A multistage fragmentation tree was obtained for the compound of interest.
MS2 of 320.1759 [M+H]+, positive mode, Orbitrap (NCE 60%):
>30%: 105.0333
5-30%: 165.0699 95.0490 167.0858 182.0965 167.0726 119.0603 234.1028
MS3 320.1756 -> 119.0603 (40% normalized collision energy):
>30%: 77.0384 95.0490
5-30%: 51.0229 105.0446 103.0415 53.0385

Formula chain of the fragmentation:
C20H22N3O+ -(C13H15NO)-> C7H7N2+
{"formula": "C20H21N3O", "smiles": "C1CCC2(C1)Cc1ccccc1C(NNC(=O)c1ccccc1)=N2"}
